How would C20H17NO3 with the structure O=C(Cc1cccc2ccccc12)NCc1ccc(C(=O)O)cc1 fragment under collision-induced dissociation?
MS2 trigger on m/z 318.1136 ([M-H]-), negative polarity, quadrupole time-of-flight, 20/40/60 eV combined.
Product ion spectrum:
[141.0710, 75]
[231.1180, 10]
[274.1237, 30]
[318.1133, 100]
Ion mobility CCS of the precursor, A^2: 188.3
